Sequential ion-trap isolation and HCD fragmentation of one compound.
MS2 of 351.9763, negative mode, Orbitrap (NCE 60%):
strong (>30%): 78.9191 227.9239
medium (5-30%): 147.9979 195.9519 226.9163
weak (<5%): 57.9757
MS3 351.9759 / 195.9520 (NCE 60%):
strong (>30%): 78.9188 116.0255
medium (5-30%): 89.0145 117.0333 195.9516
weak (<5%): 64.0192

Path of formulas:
C13H11BrN3O2S-, minus C7H8O2S gives C6H3BrN3-
{"adduct": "[M-H]-", "formula": "C13H12BrN3O2S", "smiles": "O=C1OC(CSc2nc3ncc(Br)cc3[nH]2)CC12CC2"}
